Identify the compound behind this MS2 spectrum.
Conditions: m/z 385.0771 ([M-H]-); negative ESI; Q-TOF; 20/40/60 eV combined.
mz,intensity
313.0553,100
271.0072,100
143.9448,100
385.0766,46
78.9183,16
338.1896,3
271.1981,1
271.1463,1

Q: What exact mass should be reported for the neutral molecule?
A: 386.0841
Q: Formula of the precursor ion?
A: C16H22BrN2O4-
Q: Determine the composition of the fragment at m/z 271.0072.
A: C10H12BrN2O2-
Q: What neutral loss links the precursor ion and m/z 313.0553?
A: C3H4O2
Q: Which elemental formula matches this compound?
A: C16H23BrN2O4
Q: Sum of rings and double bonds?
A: 6
Q: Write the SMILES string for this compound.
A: CC(C)n1cc(Br)cc1C(=O)N(CCC(=O)O)C1CCOCC1
